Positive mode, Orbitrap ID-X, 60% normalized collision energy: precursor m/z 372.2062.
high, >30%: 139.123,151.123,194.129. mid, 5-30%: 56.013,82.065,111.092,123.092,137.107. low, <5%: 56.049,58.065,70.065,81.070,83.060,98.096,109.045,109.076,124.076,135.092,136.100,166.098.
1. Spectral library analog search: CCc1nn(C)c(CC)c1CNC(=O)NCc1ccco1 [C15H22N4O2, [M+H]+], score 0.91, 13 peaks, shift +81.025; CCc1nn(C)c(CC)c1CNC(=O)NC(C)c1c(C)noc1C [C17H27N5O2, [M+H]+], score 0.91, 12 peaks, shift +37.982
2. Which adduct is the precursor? [M+H]+
3. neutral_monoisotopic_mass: 371.1991
4. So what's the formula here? C16H29N5O3S
5. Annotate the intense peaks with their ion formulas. 194.129 C10H16N3O+, 151.123 C9H15N2+, 139.123 C8H15N2+, 137.107 C8H13N2+, 123.092 C7H11N2+, 111.092 C6H11N2+, 82.065 C5H8N+, 56.013 C2H2NO+
6. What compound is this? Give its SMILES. CCc1nn(C)c(CC)c1CNC(=O)N1CCC(CS(N)(=O)=O)CC1
